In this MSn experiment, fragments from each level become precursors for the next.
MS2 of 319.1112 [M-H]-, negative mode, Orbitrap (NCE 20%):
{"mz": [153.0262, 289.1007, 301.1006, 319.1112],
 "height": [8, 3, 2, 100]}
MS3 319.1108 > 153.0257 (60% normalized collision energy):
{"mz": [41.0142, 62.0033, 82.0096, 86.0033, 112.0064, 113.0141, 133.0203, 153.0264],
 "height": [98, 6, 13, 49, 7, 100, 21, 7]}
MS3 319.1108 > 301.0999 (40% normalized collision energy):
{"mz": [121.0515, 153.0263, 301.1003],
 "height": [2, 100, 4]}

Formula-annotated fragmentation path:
C14H13F2N6O- -(H2O)-> C14H11F2N6-
Which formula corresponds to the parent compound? C14H14F2N6O
Any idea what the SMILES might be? n1cc2c(NCCO)nc(Nc3ccc(F)c(F)c3)nc2n1C
